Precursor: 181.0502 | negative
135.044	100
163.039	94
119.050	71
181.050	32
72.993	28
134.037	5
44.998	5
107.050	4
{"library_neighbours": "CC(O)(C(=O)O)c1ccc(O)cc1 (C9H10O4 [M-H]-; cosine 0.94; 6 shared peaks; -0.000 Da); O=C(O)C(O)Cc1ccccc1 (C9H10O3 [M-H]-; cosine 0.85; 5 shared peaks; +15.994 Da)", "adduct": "[M-H]-", "candidate_formulas": "C7H12F2OS (-1.2 ppm), C4H11ClN4O2 (+2.3 ppm), C9H10O4 (-2.4 ppm)", "formula": "C9H10O4", "precursor_ion": "C9H9O4-", "fragments": "163.039 C9H7O3-; 135.044 C8H7O2-; 119.050 C8H7O-", "class": "Phenylpropanoids and polyketides / Phenylpropanoic acids", "smiles": "O=C(O)C(O)Cc1ccc(O)cc1", "name": "(+-)-3-(4-Hydroxyphenyl)lactic acid", "instrument": "Orbitrap ID-X", "collision_energy": "NCE 30%"}
